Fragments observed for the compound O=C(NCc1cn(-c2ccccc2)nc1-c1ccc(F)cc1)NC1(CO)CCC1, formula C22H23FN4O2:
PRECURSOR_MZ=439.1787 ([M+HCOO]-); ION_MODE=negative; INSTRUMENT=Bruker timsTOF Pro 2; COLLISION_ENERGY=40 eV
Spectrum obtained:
> 126.0558	100 [C6H8NO2-]
> 237.0827	83 [C15H10FN2-]
> 292.0885	73
> 266.1095	53 [C16H13FN3-]
> 98.0242	22 [C4H4NO2-]
> 239.0979	13 [C15H12FN2-]
> 116.0498	9
> 100.0750	9 [C5H10NO-]
> 393.1740	7 [C22H22FN4O2-]
> 264.0963	5 [C16H11FN3-]
> 143.0602	5 [C9H7N2-]
CCS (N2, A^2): 222.3
